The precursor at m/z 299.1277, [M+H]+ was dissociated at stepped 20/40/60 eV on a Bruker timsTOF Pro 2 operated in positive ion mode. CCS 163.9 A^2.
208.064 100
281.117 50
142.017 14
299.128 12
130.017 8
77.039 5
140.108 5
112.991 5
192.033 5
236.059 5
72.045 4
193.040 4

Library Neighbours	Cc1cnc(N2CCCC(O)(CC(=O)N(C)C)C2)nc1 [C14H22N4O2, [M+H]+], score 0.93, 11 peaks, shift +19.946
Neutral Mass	298.1197
Formula	C13H19ClN4O2
Groups	amide, alcohol, piperidine, pyrimidine, aryl chloride
Name	2-[1-(5-chloropyrimidin-2-yl)-3-hydroxypiperidin-3-yl]-N,N-dimethylacetamide
Smiles	CN(C)C(=O)CC1(O)CCCN(c2ncc(Cl)cn2)C1
